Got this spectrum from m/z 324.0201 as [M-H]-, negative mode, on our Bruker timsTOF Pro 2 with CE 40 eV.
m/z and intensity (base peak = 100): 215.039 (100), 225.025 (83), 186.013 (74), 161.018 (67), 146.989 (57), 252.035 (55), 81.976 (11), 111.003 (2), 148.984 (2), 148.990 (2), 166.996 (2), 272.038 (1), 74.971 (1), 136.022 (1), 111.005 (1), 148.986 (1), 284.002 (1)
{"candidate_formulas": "C10H10ClF2N3O5 (-1.0 ppm), C9H16ClF3NO2PS (-1.9 ppm), C12H9F2N5S2 (+1.9 ppm), C8H15ClF2NO6P (-6.1 ppm), C8H7ClF3N7O2 (-8.6 ppm); 94 CHNOPSFCl formulas within 10 ppm", "formula": "C12H9F2N5S2", "fragments": "161.018 C8H5N2S-; 81.976 C3NS-", "smiles": "FC(F)c1nnc(NCc2csc(-c3ccccn3)n2)s1"}
